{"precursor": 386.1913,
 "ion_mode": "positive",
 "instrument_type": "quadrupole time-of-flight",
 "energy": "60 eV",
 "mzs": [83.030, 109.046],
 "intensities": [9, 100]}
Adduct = [M+H]+
Candidate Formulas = C18H28FN3O3S (+1.3 ppm), C18H28F5NS (-5.8 ppm), C18H25F2N3O4 (+7.0 ppm); 70 CHNOPSFCl formulas within 10 ppm
Formula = C18H28FN3O3S
Smiles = CC(C)(C)NC(=O)CN1CCCN(S(=O)(=O)Cc2ccc(F)cc2)CC1
